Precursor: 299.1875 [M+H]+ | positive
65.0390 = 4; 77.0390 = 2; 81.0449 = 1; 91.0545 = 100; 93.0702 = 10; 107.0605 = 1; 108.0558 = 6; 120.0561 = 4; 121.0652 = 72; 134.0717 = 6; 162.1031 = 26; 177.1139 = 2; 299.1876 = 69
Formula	C17H22N4O
Smiles	COc1ccccc1CNC1CCCN(c2cccnn2)C1
Instrument	Bruker timsTOF Pro 2
Collision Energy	20/40/60 eV combined
Ccs	168.0
